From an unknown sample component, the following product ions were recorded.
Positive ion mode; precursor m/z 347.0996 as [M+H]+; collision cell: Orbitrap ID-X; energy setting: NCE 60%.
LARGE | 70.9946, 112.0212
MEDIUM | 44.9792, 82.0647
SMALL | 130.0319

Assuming [M+H]+, what neutral mass results? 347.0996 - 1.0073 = 346.0923 Da.
Accurate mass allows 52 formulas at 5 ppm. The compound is C16H18N4OS2 (+0.3 ppm, 10 rings plus double bonds).
My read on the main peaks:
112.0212 C5H6NS+, loss of C11H13N3OS
82.0647 C5H8N+, loss of C11H11N3OS2
Bond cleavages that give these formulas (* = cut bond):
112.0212 *Cc1csc(C)n1
82.0647 *C1CCN(*)CC1
Pretty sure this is Cc1nc(CN2CCC(c3nnc(-c4ccsc4)o3)CC2)cs1 - formula checks out as C16H18N4OS2.
